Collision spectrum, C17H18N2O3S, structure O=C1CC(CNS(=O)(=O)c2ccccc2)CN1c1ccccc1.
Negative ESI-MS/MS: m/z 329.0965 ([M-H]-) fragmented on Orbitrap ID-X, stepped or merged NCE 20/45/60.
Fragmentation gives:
329.0973 (83), 156.0116 (100, C6H6NO2S-), 141.0008 (6, C6H5O2S-), 92.0499 (33, C6H6N-)
